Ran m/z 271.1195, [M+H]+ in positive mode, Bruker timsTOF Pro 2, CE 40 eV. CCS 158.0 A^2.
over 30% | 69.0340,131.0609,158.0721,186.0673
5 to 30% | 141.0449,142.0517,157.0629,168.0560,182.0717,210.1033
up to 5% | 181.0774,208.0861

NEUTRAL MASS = 270.1117
PRECURSOR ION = C14H15N4O2+
FRAGMENTS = 210.1033 C13H12N3+, 186.0673 C10H8N3O+, 182.0717 C11H8N3+, 168.0560 C10H6N3+, 158.0721 C9H8N3+, 142.0517 C9H6N2+, 141.0449 C9H5N2+, 69.0340 C4H5O+
FORMULA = C14H14N4O2
RDBE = 10
GROUPS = amide; benzene ring; pyrazole
NAME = 1-(2-cyclopropaneamidophenyl)-1H-pyrazole-3-carboxamide
SMILES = NC(=O)c1ccn(-c2ccccc2NC(=O)C2CC2)n1
